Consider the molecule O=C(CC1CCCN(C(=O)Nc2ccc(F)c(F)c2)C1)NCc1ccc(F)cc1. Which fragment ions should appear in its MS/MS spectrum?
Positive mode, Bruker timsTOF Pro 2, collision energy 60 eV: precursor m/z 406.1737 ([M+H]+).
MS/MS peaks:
over 30% at m/z 109.045 [C7H6F+].
5 to 30% at m/z 126.092 [C7H12NO+].
up to 5% at m/z 83.029.
Collision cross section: 201.6
